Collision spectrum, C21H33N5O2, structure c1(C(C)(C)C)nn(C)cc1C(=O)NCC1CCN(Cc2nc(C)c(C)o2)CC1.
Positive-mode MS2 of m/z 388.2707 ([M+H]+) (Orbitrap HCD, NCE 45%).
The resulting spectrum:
m_z = { 98.0962, 110.0599, 112.1119, 165.1023, 197.2016, 291.2192 };
RelativeIntensity = { 5, 7, 5, 100, 3, 6 };
